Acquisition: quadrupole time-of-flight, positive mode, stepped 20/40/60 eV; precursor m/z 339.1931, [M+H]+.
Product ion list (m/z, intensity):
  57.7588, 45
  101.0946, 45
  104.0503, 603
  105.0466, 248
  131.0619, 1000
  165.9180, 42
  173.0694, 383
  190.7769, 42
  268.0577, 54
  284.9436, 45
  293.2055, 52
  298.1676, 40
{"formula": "C18H22N6O", "groups": "lactam; secondary amine; pyridine; pyrazole", "smiles": "CCn1nccc1C1NC(=O)CCC1NCc1cnn2ccccc12"}
